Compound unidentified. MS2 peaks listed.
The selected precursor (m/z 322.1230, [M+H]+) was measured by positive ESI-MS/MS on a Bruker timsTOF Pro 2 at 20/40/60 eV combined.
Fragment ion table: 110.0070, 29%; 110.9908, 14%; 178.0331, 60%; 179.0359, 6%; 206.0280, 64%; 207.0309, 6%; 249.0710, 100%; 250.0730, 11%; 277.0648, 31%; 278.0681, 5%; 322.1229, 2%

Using [M+H]+, the arithmetic 322.1230 - 1.0073 gives 321.1157 Da for M.
My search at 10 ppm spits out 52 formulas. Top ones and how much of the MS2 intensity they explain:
C9H18F3N3O6 +3.0 ppm, 83%
C15H19N3O3S +3.1 ppm, 93%
C9H20N7O2PS +6.4 ppm, 93%
C12H17F2N3O5 +6.5 ppm, 85%
Fragment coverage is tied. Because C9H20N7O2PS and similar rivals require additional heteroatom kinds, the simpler C15H19N3O3S is chosen (+3.1 ppm; RDBE 8).
Proposed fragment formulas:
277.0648 C13H13N2O3S+, loss of dimethylamine or ethylamine (C2H7N)
249.0710 C12H13N2O2S+, loss of C3H7NO
206.0280 C10H8NO2S+, loss of C5H12N2O
178.0331 C9H8NOS+, loss of C6H12N2O2
These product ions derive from Cc1oc(-c2ccsc2)nc1CC(=O)NC(C)C(=O)N(C)C, molecular formula C15H19N3O3S.
